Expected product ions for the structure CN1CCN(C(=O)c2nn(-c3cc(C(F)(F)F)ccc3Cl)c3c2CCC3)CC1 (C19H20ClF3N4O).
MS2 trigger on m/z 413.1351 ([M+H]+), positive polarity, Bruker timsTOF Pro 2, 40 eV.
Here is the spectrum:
{"mz": [313.035,370.094,356.078,312.052,331.046], "intensity": [100,19,6,3,2]}
CCS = 196.4
